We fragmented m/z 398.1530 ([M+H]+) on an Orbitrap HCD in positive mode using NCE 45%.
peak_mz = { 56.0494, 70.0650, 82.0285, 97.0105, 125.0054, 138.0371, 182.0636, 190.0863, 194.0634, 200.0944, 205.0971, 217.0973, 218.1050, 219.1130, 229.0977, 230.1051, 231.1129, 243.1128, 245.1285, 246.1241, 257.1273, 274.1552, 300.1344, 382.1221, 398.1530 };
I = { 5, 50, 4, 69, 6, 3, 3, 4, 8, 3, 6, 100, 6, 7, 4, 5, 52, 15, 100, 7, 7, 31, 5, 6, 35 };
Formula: C21H23N3O3S. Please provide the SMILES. COc1ccc(-c2cc3n(n2)CCCN(C(=O)Cc2cccs2)C3)cc1OC.
